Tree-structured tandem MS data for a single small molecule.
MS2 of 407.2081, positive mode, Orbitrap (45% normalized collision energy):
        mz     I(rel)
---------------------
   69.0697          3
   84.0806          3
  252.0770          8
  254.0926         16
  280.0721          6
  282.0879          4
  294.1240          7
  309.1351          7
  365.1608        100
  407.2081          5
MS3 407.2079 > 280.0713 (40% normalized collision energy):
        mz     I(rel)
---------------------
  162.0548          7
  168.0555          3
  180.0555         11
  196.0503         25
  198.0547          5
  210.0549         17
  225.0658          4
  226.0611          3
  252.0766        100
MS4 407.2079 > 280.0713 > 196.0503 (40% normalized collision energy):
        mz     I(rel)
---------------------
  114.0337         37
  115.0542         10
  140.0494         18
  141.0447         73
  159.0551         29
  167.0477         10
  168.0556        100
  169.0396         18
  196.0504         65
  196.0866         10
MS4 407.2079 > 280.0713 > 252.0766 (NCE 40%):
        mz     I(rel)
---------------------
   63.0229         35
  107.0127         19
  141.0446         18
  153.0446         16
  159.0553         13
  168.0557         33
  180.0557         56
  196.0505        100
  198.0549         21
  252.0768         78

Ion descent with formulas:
C23H27N4O3+ -(C8H17N)-> C15H10N3O3+ -(C4H4O2)-> C11H6N3O+
C23H27N4O3+ -(C8H17N)-> C15H10N3O3+ -(CO)-> C14H10N3O2+
adduct: [M+H]+
formula: C23H26N4O3
smiles: CC1CCN(C(=O)c2cc(-c3ccc4c(c3)OCCO4)nc3c2cnn3C(C)C)C1
